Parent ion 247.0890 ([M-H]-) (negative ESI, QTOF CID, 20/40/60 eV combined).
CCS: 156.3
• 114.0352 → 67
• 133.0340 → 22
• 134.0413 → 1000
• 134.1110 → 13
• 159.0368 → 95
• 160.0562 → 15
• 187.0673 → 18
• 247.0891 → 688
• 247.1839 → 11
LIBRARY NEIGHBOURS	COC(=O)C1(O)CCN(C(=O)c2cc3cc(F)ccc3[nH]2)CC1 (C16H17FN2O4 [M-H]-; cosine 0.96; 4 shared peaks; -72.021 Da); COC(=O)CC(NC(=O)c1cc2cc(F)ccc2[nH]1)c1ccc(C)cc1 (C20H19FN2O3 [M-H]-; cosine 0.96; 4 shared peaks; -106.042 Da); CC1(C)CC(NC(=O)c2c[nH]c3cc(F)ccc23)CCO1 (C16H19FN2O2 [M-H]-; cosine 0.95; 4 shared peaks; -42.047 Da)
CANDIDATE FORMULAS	C13H13FN2O2 (+0.7 ppm), C12H18ClFO2 (-6.7 ppm), C7H15F3N2O4 (-8.5 ppm); 17 CHNOPSFCl formulas within 10 ppm
FORMULA	C13H13FN2O2
SMILES	C1CC(NC(=O)c2c[nH]c3cc(F)ccc23)CO1
